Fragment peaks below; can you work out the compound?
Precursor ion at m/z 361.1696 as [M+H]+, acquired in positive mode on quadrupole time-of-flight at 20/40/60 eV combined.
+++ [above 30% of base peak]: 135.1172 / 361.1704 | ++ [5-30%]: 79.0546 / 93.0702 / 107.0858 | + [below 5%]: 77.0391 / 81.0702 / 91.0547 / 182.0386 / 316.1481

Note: [M+H]+ assumed; M = 361.1696 - 1.0073 = 360.1623 Da.
10 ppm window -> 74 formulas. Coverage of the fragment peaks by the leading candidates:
C18H24N4O2S +0.9 ppm, 100%
C13H19F3N8O -3.0 ppm, 100%
C15H22F2N4O4 +3.9 ppm, 100%
Fragment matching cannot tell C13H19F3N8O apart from C18H24N4O2S; the correct formula is C18H24N4O2S (+0.9 ppm, RDBE 9).
MS2 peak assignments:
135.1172 C10H15+, loss of C8H10N4O2S
107.0858 C8H11+, loss of C10H14N4O2S
93.0702 C7H9+, loss of C11H16N4O2S
79.0546 C6H7+, loss of C12H18N4O2S
Substructure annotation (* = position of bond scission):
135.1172 *C12CC3CC(CC(C3)C1)C2
The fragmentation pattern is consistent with c1sc(N2CCNC2=O)nc1CC(=O)NC12CC3CC(CC(C3)C1)C2, formula C18H24N4O2S.
Stereochemistry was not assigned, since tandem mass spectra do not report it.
